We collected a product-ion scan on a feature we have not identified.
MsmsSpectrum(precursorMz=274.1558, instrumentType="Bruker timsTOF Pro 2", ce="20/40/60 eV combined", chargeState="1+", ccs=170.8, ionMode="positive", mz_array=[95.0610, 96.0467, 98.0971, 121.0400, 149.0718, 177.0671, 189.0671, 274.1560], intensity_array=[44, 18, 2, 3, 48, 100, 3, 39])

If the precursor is [M+H]+, then M = 274.1558 - 1.0073 = 273.1485 Da.
Mass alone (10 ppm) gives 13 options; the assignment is C15H19N3O2, error +2.9 ppm, RDBE 8.
Observed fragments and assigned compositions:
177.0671 C9H9N2O2+, loss of C6H11N
149.0718 C8H9N2O+, loss of C7H11NO
96.0467 C5H6NO+, loss of C10H14N2O
95.0610 C5H7N2+, loss of C10H13NO2
Record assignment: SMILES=O=C(Nc1ccncc1)C1CC(=O)N(C2CCCC2)C1; formula=C15H19N3O2
A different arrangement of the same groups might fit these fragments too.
